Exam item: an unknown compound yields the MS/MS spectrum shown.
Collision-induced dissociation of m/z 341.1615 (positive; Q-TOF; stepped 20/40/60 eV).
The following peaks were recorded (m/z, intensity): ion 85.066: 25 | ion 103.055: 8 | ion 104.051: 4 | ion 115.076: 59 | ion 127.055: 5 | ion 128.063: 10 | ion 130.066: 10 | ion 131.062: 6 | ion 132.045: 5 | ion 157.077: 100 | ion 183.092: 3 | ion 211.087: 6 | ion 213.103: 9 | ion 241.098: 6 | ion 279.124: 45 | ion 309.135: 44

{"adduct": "[M+H]+", "formula": "C18H20N4O3", "smiles": "COC1(c2noc(C(c3ccccc3)n3cccn3)n2)CCOCC1"}
